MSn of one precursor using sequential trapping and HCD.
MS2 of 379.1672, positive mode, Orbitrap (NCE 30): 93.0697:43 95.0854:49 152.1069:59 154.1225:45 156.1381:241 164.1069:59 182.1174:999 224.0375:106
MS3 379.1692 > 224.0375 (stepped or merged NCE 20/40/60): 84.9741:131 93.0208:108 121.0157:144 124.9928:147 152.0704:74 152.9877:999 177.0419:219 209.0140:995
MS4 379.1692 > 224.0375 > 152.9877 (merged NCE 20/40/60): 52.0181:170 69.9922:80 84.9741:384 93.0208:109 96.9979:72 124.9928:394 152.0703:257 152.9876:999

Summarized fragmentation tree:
C19H27N2O4S+ -(C9H17NO)-> C10H10NO3S+
ADDUCT	[M+H]+
FORMULA	C19H26N2O4S
SMILES	CSc1cc2c(cc1NC(=O)N1CCC(C3CCOCC3)C1)OCCO2
